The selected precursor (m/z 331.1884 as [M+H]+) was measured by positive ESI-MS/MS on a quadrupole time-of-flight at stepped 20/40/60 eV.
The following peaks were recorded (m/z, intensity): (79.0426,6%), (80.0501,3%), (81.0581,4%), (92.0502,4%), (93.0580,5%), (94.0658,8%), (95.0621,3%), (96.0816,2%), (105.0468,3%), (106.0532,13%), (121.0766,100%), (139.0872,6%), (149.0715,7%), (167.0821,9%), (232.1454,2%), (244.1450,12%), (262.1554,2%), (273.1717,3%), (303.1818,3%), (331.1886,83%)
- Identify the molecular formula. C16H22N6O2
- Proper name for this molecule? 1-[4-(dimethylamino)pyridine-2-carbonyl]-3-[(1H-1,2,3-triazol-1-yl)methyl]piperidin-3-ol
- Output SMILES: CN(C)c1ccnc(C(=O)N2CCCC(O)(Cn3ccnn3)C2)c1
